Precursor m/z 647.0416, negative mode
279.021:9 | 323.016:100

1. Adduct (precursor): [2M-H]-
2. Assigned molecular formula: C13H12N2O4S2
3. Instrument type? Bruker timsTOF Pro 2
4. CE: stepped 20/40/60 eV
5. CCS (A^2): 230.6
